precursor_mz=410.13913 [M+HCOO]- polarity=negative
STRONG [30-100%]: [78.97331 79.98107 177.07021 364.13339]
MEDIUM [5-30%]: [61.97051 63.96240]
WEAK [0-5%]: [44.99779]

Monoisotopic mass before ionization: 365.1409. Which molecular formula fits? C17H23N3O4S. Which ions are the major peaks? 364.13339 C17H22N3O4S-; 177.07021 C6H13N2O2S-; 79.98107 H2NO2S-; 78.97331 HNO2S-; 63.96240 O2S-; 61.97051 NOS-. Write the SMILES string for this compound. Cc1oc2ccccc2c1CNC(=O)N1CCC(CS(N)(=O)=O)CC1. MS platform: Orbitrap ID-X, MSn scans merged into one pseudo-MS2. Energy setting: stepped or merged NCE 15/20/40/60.
